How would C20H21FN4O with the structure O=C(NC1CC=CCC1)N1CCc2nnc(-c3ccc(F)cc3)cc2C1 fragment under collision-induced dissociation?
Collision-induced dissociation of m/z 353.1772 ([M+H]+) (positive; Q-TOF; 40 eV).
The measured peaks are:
201.081 42 C12H10FN2+
202.089 27 C12H11FN2+
213.082 44 C13H10FN2+
227.086 53
228.093 999 C13H11FN3+
230.108 126 C13H13FN3+
256.088 63 C14H11FN3O+
272.107 25
Collision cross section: 192.0
